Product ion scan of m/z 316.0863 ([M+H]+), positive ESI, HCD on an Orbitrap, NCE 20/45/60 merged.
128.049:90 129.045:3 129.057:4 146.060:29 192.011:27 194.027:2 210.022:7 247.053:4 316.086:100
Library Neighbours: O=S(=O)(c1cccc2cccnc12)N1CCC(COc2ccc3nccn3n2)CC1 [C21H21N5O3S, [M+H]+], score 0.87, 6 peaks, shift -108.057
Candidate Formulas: C14H13N5O2S (+0.1 ppm), C13H15ClFN3O3 (+1.4 ppm), C13H17NO6S (+4.3 ppm); 27 CHNOPSFCl formulas within 5 ppm
Formula: C14H13N5O2S
Fragments: 247.053 C12H11N2O2S+; 192.011 C9H6NO2S+; 129.057 C9H7N+; 128.049 C9H6N+
Smiles: O=S(=O)(c1cccc2cccnc12)N1CC(n2nccn2)C1
